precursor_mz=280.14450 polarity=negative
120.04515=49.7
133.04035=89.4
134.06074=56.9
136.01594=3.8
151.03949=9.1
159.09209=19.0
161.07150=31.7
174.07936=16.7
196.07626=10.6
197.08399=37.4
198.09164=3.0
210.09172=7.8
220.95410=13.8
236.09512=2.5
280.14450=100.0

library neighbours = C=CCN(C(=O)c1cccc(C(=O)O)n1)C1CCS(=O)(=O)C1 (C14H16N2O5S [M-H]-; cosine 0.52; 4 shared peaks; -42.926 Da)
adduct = [M-H]-
formula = C17H19N3O
fragments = 197.08399 C13H11NO-, 161.07150 C9H9N2O-, 120.04515 C7H6NO-
class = Organic nitrogen compounds > Organonitrogen compounds > Amines
groups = phenol, aniline nitrogen, benzene ring
smiles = Cc1ccc(N(CC2=NCCN2)c2cccc(O)c2)cc1
name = phentolamine
instrument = Orbitrap ID-X
collision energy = NCE 30%
